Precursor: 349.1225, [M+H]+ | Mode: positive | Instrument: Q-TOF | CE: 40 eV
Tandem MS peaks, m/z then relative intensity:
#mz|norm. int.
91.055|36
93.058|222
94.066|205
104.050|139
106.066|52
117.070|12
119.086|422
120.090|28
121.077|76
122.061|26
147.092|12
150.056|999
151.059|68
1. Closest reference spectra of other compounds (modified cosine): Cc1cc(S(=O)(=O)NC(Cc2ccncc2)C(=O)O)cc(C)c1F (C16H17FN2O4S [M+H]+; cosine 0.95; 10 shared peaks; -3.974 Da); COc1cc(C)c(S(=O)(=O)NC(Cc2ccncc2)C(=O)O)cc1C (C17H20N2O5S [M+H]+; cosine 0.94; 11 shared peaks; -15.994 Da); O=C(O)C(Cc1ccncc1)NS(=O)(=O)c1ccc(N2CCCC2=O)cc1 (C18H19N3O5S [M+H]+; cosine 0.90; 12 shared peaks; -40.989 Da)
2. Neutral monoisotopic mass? 348.1144
3. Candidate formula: C17H20N2O4S
4. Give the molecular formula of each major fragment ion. 150.056 C8H8NO2+; 119.086 C9H11+; 104.050 C7H6N+; 94.066 C6H8N+; 93.058 C6H7N+
5. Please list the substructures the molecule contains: carboxylic acid, sulfonamide, benzene ring, pyridine
6. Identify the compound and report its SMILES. Cc1cc(C)c(S(=O)(=O)NC(Cc2ccncc2)C(=O)O)c(C)c1
